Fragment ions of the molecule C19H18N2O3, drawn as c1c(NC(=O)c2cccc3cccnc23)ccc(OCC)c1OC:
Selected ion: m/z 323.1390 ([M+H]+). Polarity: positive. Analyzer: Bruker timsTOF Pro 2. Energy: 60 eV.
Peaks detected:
Abundant [over 30%]: 128.0498 [C9H6N+]. Less abundant [5 to 30%]: 101.0392 [C8H5+]	156.0447 [C10H6NO+]. Low abundance [up to 5%]: 77.0392 [C6H5+]	155.0609 [C10H7N2+]	205.0763.
Ion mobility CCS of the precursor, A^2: 181.5
